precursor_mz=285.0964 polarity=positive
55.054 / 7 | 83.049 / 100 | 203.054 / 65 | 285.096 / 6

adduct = [M+H]+
neutral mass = 284.0885
formula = C12H11F3N4O
fragments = 203.054 C7H6F3N4+; 83.049 C5H7O+; 55.054 C4H7+
smiles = CC1CC1C(=O)Nc1n[nH]c2nc(C(F)(F)F)ccc12
instrument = Orbitrap ID-X
collision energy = 20% (normalized)
